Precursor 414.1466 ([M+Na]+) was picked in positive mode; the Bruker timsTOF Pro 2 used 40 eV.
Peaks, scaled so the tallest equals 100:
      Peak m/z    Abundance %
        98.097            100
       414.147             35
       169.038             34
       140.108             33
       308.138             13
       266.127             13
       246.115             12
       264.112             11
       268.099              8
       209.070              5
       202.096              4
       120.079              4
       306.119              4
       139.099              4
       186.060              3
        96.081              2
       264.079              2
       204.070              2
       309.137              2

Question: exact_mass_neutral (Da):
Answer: 391.1566
Question: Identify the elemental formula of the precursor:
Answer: C19H25N3NaO4S+
Question: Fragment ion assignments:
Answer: 169.038 C8H6N2NaO+, 140.108 C8H14NO+, 98.097 C6H12N+
Question: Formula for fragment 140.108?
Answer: C8H14NO+
Question: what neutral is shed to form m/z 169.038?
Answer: C11H19NO3S
Question: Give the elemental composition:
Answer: C19H25N3O4S
Question: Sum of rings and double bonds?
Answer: 9
Question: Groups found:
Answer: amide; sulfone; benzene ring
Question: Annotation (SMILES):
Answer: CC(C)S(=O)(=O)CC(=O)N1CCCCCC1c1noc(-c2ccccc2)n1
